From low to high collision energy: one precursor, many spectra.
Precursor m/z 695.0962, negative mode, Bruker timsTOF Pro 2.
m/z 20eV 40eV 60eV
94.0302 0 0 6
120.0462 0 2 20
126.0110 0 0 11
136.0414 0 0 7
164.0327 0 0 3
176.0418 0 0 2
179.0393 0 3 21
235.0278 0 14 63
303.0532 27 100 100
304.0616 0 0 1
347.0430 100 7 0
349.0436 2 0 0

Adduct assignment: [2M-H]-
Major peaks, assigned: 235.0278 C11H8ClN2O2-; 126.0110 C6H5ClN-; 120.0462 C7H6NO-
MolecularFormula: C16H13ClN2O5
Proper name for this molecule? 5-{[1-(2-chlorophenyl)-2-oxopyrrolidin-3-yl]carbamoyl}furan-2-carboxylic acid
Translate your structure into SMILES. O=C(O)c1ccc(C(=O)NC2CCN(c3ccccc3Cl)C2=O)o1
